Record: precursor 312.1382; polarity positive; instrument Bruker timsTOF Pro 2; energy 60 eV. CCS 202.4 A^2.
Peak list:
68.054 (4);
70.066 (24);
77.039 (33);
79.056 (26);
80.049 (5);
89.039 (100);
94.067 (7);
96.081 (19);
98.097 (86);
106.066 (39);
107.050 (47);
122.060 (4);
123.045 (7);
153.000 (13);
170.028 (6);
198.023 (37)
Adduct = [M+H]+
Precursor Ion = C14H22N3O3S+
Fragments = 198.023 C8H8NO3S+, 106.066 C7H8N+, 98.097 C6H12N+, 89.039 C7H5+, 77.039 C6H5+
Formula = C14H21N3O3S
Groups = amide; tertiary amine; sulfonamide; benzene ring; piperidine
Smiles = Cc1ccc(S(N)(=O)=O)cc1C(=O)NC1CCCN(C)C1
